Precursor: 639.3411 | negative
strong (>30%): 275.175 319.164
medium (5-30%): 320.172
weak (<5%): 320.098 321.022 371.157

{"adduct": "[2M-H]-", "formula": "C17H24N2O4", "groups": "carboxylic acid; methoxy; urea; benzene ring", "smiles": "COC1CCC(N(C)C(=O)NCc2ccc(C(=O)O)cc2)CC1", "name": "4-({[(4-methoxycyclohexyl)(methyl)carbamoyl]amino}methyl)benzoic acid", "instrument": "Bruker timsTOF Pro 2", "collision_energy": "20/40/60 eV combined", "ccs": "267.4"}
